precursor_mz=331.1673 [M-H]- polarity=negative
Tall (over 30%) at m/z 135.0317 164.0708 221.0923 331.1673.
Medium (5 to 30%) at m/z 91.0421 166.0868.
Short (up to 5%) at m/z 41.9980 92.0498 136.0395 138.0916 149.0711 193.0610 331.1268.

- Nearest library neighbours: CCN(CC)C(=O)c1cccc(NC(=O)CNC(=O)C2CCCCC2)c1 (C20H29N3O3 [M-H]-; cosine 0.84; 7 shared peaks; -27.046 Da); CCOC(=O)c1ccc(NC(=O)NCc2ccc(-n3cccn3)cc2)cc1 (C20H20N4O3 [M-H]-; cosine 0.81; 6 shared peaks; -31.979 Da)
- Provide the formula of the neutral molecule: C18H24N2O4
- MS2 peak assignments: 221.0923 C11H13N2O3-; 166.0868 C9H12NO2-; 164.0708 C9H10NO2-; 149.0711 C8H9N2O-; 136.0395 C7H6NO2-; 135.0317 C7H5NO2-; 91.0421 C6H5N-
- Any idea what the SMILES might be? CCOC(=O)c1cccc(NC(=O)CNC(=O)C2CCCCC2)c1
- Which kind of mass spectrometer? Orbitrap ID-X
- Which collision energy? stepped or merged NCE 20/45/60
